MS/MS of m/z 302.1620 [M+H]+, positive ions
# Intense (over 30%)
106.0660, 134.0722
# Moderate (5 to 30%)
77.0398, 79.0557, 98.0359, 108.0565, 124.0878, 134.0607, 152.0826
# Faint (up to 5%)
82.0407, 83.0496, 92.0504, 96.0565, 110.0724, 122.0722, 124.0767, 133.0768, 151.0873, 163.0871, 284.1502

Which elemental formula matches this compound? C15H19N5O2
Precursor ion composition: C15H20N5O2+
Label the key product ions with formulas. 152.0826 C7H10N3O+, 134.0722 C7H8N3+, 134.0607 C8H8NO+, 106.0660 C7H8N+, 98.0359 C3H4N3O+
Can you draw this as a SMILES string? Cc1ccc(C(=O)NCC2CCC(c3ncn[nH]3)O2)nc1C
What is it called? 5,6-dimethyl-N-{[(2R,5S)-5-(1H-1,2,4-triazol-5-yl)oxolan-2-yl]methyl}pyridine-2-carboxamide
Instrument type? Bruker timsTOF Pro 2
Collision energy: 40 eV
Collision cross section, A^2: 174.4
